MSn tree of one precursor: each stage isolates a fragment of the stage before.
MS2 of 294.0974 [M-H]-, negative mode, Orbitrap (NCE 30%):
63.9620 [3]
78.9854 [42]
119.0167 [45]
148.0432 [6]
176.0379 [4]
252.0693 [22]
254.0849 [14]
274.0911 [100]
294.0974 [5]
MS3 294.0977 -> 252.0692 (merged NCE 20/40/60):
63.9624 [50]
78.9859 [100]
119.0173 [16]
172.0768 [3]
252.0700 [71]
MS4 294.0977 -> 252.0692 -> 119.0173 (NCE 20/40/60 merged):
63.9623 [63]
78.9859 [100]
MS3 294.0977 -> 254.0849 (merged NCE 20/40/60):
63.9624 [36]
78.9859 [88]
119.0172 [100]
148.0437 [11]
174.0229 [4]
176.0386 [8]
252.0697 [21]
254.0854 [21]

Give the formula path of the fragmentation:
C12H18F2NO3S- -(F2H4)-> C12H14NO3S- -(C8H7NO)-> C4H7O2S-
C12H18F2NO3S- -(F2H2)-> C12H16NO3S-
What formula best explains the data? C12H19F2NO3S
Identify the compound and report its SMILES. C1C(C(=O)NCC2(S(C)(=O)=O)CC2)CCCC1(F)F
